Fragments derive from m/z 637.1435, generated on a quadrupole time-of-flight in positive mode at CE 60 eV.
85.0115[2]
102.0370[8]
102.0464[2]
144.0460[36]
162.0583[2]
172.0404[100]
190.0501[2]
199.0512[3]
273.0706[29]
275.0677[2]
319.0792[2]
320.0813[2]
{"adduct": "[2M+H]+", "formula": "C15H14N2O4S", "fragments": "172.0404 C10H6NO2+, 144.0460 C9H6NO+, 102.0370 C4H8NS+", "smiles": "O=C(NC1(C(=O)O)CCSC1)c1cc2ccccc2c(=O)[nH]1"}
